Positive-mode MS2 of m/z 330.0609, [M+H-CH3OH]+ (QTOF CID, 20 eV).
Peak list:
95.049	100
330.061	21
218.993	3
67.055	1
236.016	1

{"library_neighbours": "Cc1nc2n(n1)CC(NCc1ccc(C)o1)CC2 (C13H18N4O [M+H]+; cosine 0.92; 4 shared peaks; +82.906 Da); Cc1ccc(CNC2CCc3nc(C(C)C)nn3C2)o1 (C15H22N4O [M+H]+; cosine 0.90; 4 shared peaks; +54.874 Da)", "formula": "C15H17F2NO5S", "groups": "ester; amide; sulfone; methoxy; benzene ring", "smiles": "COC(=O)C1CCCC1NC(=O)c1ccc(S(=O)(=O)C(F)F)cc1"}
